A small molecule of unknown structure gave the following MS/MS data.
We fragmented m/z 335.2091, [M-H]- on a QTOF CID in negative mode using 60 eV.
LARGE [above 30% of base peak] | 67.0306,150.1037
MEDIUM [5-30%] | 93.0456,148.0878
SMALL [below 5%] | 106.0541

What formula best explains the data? C17H28N4O3. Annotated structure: COCC1(CNC(=O)N2CCCCC2c2cc[nH]n2)CCOCC1.
